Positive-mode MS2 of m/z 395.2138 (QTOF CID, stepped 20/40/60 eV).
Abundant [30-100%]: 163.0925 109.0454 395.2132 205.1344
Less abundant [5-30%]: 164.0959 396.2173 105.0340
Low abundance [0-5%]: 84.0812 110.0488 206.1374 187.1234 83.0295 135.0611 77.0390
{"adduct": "[M+H]+", "formula": "C24H27FN2O2", "smiles": "O=C(NC1CCN(C(=O)C2(c3cccc(F)c3)CCCC2)CC1)c1ccccc1", "name": "N-{1-[1-(3-fluorophenyl)cyclopentanecarbonyl]piperidin-4-yl}benzamide"}
